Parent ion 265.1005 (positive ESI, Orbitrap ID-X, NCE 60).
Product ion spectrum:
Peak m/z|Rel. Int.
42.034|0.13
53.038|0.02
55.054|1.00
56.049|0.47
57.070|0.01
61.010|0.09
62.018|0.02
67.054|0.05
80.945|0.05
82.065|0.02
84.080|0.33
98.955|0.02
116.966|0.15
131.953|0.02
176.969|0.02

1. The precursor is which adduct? [M+H]+
2. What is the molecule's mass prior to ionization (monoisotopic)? 264.0932
3. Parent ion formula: C13H17N2O2S+
4. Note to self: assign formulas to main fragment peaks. 84.080 C5H10N+; 56.049 C3H6N+; 55.054 C4H7+
5. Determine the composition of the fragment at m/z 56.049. C3H6N+
6. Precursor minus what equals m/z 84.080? C8H7NO2S
7. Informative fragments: 84.080 = tetrahydropyridinium (piperidine type)
8. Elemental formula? C13H16N2O2S
9. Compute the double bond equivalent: 7
10. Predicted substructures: methoxy; secondary amine; benzene ring; piperidine; thiazole
11. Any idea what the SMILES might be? COc1ccc2nc(OC3CCNCC3)sc2c1
